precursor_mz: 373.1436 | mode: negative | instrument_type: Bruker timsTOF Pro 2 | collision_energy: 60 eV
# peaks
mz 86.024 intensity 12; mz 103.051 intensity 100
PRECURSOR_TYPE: [M+HCOO]-. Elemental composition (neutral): C15H24N2O4S. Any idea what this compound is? 1-[2-(4-tert-butylbenzenesulfonyl)ethyl]-3-(2-hydroxyethyl)urea. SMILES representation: CC(C)(C)c1ccc(S(=O)(=O)CCNC(=O)NCCO)cc1.
